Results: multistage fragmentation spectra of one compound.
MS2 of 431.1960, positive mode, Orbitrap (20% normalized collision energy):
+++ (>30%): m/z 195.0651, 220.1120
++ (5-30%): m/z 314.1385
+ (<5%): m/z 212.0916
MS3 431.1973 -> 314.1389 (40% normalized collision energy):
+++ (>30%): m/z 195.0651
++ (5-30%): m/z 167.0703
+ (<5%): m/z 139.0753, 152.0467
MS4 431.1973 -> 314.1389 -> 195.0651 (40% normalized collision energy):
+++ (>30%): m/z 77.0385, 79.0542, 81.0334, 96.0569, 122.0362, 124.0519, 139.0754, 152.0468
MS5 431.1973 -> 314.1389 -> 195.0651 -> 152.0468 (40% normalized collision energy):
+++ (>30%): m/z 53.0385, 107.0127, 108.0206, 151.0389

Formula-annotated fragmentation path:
C26H27N2O4+ -(C8H7N)-> C18H20NO4+ -(C8H9N)-> C10H11O4+ -(C2H3O)-> C8H8O3+
Ionized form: [M+H]+. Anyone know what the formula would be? C26H26N2O4. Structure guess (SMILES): COc1cc(C(=O)NCC(c2ccccc2)c2c[nH]c3ccccc23)cc(OC)c1OC.
